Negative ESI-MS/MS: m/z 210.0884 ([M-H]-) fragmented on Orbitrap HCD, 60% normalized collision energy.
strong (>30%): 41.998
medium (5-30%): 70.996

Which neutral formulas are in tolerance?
C9H13N3O3 (-0.1 ppm), C7H15F2N3S (+1.0 ppm)
Composition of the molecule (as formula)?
C9H13N3O3
Substructure-indicative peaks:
41.998 = cyanate
Top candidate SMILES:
O=C(O)Cn1nc2n(c1=O)CCCCC2
